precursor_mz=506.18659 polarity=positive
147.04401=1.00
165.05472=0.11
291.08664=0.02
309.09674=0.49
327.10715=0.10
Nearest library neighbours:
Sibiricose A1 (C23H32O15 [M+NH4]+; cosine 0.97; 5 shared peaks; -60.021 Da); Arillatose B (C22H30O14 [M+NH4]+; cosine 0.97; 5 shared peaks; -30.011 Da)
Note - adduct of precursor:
[M+NH4]+
Formulas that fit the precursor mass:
C22H27ClF2N2O6 (+0.4 ppm), C21H28O13 (-0.5 ppm), C20H24ClF3N6O3 (-4.7 ppm); 198 CHNOPSFCl formulas within 5 ppm
Provide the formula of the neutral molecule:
C21H28O13
Anything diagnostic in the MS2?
147.04401 = coumaroyl acylium
Unsaturation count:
8
What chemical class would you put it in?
Phenylpropanoids and polyketides > Cinnamic acids and derivatives > Hydroxycinnamic acids and derivatives
What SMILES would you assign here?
O(C1OC(COC(=O)C=Cc2ccc(O)cc2)C(O)C(O)C1O)C1(CO)OC(CO)C(O)C1O
Instrument:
Orbitrap ID-X
Energy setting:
NCE 20%
